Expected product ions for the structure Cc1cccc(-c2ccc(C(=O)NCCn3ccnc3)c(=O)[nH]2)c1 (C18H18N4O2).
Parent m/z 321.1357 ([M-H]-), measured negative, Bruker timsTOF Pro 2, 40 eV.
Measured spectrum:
67.0311 54 C3H3N2-
184.0773 100 C12H10NO-
209.0718 6 C13H9N2O-
223.0879 2 C14H11N2O-
253.0986 24 C15H13N2O2-
321.1372 3 C18H17N4O2-
